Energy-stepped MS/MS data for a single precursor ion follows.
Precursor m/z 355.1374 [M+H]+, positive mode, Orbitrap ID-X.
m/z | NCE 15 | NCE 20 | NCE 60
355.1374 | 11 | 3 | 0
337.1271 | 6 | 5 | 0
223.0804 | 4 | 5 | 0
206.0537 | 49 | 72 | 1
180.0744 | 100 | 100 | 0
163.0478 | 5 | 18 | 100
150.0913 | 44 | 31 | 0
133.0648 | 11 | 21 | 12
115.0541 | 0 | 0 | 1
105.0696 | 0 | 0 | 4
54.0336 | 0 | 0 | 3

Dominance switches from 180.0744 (C6H9F3N3+) to 163.0478 (C6H6F3N2+) across the collision energy range.
1. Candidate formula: C16H17F3N4O2
2. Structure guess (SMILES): O=C(NCc1nccn1CC(F)(F)F)NC1c2ccccc2CC1O
